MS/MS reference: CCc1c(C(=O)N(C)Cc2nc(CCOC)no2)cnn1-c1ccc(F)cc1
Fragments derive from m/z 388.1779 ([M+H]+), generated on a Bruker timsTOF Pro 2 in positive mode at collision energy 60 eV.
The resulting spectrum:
217.0776 (int. 83) = C12H10FN2O+
202.0539 (int. 100)
201.0462 (int. 17) = C11H6FN2O+
174.0592 (int. 44) = C10H7FN2+
150.0717 (int. 18)
148.0542 (int. 12)
147.0466 (int. 12)
134.0405 (int. 20)
Collision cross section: 182.1
